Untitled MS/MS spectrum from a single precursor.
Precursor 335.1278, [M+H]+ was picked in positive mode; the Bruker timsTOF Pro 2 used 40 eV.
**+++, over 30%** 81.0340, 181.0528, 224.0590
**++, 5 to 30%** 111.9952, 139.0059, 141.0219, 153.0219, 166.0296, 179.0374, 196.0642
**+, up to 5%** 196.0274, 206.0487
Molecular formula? C16H19ClN4O2. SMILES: CN(Cc1ccco1)C(=O)NC1CCN(c2ncccc2Cl)C1.
